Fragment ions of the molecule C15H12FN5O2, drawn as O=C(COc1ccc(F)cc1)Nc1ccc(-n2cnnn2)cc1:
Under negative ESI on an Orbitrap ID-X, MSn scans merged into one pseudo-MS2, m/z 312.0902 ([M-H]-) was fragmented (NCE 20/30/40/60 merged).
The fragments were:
41.0031:17 41.9981:19 49.0082:4 63.0239:5 91.0189:18 111.0250:92 131.0487:100 132.0565:3 144.0566:6 172.0514:26 224.0628:3 225.0707:5 226.0784:27 257.0723:4 284.0830:15 312.0893:15
